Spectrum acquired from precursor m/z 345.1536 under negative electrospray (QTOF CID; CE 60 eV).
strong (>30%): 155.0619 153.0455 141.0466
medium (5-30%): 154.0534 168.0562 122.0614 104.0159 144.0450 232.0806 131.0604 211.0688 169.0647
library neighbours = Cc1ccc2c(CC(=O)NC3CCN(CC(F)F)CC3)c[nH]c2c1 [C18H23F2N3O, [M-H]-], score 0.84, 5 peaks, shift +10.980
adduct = [M-H]-
candidate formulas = C18H20F2N4O (+1.0 ppm), C14H27N4O2PS (+4.7 ppm), C17H24F2O5 (+4.9 ppm), C12H22F4N4O3 (-5.6 ppm); 58 CHNOPSFCl formulas within 10 ppm
formula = C18H20F2N4O
fragments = 168.0562 C10H6N3-; 155.0619 C10H7N2-; 154.0534 C10H6N2-; 153.0455 C10H5N2-; 122.0614 C7H8NO-
groups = urea; benzene ring; pyrazole
smiles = Cc1ccccc1-n1ncc(NC(=O)NC23CCCC2C3)c1C(F)F
